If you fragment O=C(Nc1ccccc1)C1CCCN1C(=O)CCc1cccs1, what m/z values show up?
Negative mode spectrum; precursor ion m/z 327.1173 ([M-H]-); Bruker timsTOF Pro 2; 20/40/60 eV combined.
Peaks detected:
{"masses": [92.051,161.072,189.103,234.060,327.119], "heights": [40,3,100,6,19]}
